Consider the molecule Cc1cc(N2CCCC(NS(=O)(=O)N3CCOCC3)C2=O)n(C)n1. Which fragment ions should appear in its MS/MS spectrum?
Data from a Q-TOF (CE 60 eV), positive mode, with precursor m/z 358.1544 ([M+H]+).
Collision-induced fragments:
strong (>30%): 112.088 124.087
medium (5-30%): 95.061 110.072 111.079 113.071 122.072 123.092 136.088 138.067 164.119 179.130
Ion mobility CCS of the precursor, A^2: 181.9
